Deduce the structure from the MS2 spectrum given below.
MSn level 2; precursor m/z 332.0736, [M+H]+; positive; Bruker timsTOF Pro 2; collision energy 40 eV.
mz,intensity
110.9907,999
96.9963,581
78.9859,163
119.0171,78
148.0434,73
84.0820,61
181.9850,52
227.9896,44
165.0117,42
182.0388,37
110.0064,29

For [M+H]+ the neutral molecule weighs 332.0736 - 1.0073 = 331.0663.
Q: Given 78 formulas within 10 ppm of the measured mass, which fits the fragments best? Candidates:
C10H11F2N7O2S +0.1 ppm, 100%
C10H17ClF2N3O3P -0.3 ppm, 100%
C12H17N3O4S2 +0.8 ppm, 100%
C8H13F3N5O4P +1.8 ppm, 100%
C11H12F2N5O3P +5.3 ppm, 100%
Candidate C12H17N3O4S2 preferred (+0.8 ppm, RDBE 6); candidates such as C10H11F2N7O2S achieve the same coverage only with more heteroatom kinds.
Can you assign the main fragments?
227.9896 C7H6N3O2S2+, loss of C5H12O2
182.0388 C7H8N3OS+, loss of C5H10O3S
165.0117 C7H5N2OS+, loss of C5H13NO3S
148.0434 C5H10NO2S+, loss of C7H8N2O2S
119.0171 C4H7O2S+, loss of C8H11N3O2S
78.9859 CH3O2S+, loss of C11H15N3O2S
Matched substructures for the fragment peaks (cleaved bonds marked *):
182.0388 *NCc1noc(-c2cccs2)n1
165.0117 *Cc1noc(-c2cccs2)n1
148.0434 *CNS(=O)(=O)CC(*)CC
119.0171 *C(CC)CS(*)(=O)=O
Taken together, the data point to 2-methoxy-N-{[5-(thiophen-2-yl)-1,2,4-oxadiazol-3-yl]methyl}butane-1-sulfonamide (C12H17N3O4S2; CCC(CS(=O)(=O)NCc1noc(-c2cccs2)n1)OC).
